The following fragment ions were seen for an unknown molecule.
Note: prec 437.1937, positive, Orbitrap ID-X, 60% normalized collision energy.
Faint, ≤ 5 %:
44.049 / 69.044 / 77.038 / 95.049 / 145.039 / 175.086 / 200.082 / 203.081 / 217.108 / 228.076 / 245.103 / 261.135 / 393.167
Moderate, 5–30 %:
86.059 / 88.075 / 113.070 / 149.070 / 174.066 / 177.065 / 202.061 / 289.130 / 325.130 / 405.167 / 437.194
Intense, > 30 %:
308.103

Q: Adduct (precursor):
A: [M+H]+
Q: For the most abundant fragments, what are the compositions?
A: 405.167 C21H21N6O3+, 88.075 C4H10NO+, 86.059 C4H8NO+
Q: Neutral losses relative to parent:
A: CH4O (methanol) to 405.167
Q: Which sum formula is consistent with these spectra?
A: C22H24N6O4
Q: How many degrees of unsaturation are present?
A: 14
Q: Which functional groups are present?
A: ester, methoxy, aniline nitrogen, benzene ring, morpholine
Q: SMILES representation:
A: O1CCN(c2nc(Nc3ccc(C(=O)OC)cc3)nc(Nc3cccc(OC)c3)n2)CC1
